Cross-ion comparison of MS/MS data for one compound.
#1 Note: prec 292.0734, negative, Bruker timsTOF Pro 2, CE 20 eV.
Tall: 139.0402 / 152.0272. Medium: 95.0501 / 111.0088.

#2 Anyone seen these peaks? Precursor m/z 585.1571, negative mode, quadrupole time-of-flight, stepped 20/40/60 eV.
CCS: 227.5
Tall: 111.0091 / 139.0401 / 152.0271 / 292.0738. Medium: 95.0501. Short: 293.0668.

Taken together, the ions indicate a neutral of 293.0807 from 292.0734 as [M-H]-, 293.0822 from 585.1571 as [2M-H]-.
FORMULA: C15H16ClNO3
FRAGMENTS: from the [2M-H]- precursor, 292.0738 C15H15ClNO3-, 152.0271 C8H7ClN-, 139.0401 C7H7O3-, 111.0091 C5H3O3-, 95.0501 C6H7O-
SMILES: O=C(CC1(C(=O)O)CCC1)N1CCc2ccc(Cl)cc21
